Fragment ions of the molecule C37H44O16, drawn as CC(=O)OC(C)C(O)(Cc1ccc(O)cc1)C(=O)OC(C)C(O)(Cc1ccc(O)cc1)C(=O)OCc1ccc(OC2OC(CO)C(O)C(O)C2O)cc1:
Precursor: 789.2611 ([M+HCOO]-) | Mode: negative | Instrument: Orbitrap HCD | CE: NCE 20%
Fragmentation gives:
163.0765:80[C10H11O2-] 267.0861:999[C13H15O6-] 475.1590:79[C24H27O10-]
